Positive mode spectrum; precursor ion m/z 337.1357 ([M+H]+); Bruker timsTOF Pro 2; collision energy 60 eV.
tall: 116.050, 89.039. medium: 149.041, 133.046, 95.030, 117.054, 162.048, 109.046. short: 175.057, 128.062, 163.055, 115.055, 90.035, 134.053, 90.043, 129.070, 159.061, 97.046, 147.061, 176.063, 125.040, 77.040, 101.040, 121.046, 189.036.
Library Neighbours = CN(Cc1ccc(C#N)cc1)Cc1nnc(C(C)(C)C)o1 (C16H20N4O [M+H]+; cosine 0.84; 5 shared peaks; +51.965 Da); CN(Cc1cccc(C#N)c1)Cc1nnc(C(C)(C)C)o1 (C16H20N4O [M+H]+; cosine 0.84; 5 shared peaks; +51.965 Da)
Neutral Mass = 336.1274
Formula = C20H17FN2O2
Fragments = 175.057 C11H8FO+; 162.048 C10H7FO+; 149.041 C9H6FO+; 133.046 C9H6F+; 128.062 C10H8+; 109.046 C7H6F+; 95.030 C6H4F+
Diagnostic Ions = 109.046 = fluorobenzyl
Groups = amide; nitrile; benzene ring; aryl fluoride
Smiles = N#Cc1ccc(CNC(=O)C2CC23CCOc2ccc(F)cc23)cc1
